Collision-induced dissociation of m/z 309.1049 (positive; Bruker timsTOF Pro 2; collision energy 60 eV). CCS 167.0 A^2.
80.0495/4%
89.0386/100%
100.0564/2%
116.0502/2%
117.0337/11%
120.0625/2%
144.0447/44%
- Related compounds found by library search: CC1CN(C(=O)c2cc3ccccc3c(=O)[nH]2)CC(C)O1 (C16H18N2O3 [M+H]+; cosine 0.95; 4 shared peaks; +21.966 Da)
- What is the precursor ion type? [M+H]+
- Formulas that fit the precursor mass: C15H14F2N2O3 (+1.2 ppm), C12H15F3N2O4 (-2.5 ppm), C16H21O2PS (-7.7 ppm), C8H19F3N4OS2 (+7.7 ppm), C9H19ClF2N2O5 (+8.3 ppm); 56 CHNOPSFCl formulas within 10 ppm
- What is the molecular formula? C15H14F2N2O3
- Fragment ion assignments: 144.0447 C9H6NO+
- Neutral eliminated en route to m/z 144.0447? C6H9F2NO2
- Best-matching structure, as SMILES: O=C(c1cc2ccccc2c(=O)[nH]1)N1CC(F)(F)CC1CO
